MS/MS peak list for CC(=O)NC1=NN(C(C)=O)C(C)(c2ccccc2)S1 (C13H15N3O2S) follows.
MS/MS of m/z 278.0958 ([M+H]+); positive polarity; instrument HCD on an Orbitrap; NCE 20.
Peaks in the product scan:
(83.024 10) C3H3N2O+ / (100.051 100) C3H6N3O+ / (137.042 24) C8H9S+ / (142.061 17) C5H8N3O2+ / (158.038 14) C5H8N3OS+ /
(162.037 3) C9H8NS+ / (177.048 23) C9H9N2S+ / (177.102 10) / (194.075 12) C9H12N3S+ / (218.075 4) C11H12N3S+ /
(236.085 22) C11H14N3OS+ / (278.096 15) C13H16N3O2S+
